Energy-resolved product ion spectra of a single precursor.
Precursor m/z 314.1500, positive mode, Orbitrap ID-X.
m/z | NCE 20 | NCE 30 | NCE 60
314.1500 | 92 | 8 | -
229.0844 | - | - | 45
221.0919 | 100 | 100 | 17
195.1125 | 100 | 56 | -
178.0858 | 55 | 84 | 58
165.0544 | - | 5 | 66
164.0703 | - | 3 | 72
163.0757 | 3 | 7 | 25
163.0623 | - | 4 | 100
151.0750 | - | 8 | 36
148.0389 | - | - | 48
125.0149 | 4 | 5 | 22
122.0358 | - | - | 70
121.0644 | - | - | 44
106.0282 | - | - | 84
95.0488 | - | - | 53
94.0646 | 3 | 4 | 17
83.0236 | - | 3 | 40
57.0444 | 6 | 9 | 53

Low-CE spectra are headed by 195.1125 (C10H15N2O2+); high-CE spectra are headed by 163.0623 (C9H9NO2+).
1. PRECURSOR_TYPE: [M+H]+
2. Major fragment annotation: 221.0919 C11H13N2O3+, 195.1125 C10H15N2O2+, 178.0858 C10H12NO2+, 164.0703 C9H10NO2+, 163.0623 C9H9NO2+, 121.0644 C8H9O+, 95.0488 C6H7O+, 94.0646 C6H8N+
3. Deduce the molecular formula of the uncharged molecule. C17H19N3O3
4. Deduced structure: N(N=C(C)c1ccc(OC)cc1OC)C(=O)Nc1ccccc1
